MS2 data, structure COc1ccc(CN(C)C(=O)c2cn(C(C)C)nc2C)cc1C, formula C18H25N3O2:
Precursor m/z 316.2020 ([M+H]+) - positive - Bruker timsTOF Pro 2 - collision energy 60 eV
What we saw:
77.0392	63	C6H5+
79.0548	79	C6H7+
91.0547	649	C7H7+
103.0546	36	C8H7+
105.0703	86	C8H9+
109.0400	154	C5H5N2O+
119.0495	107	C8H7O+
120.0572	220	C6H6N3+
135.0809	999	C9H11O+
Collision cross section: 181.6
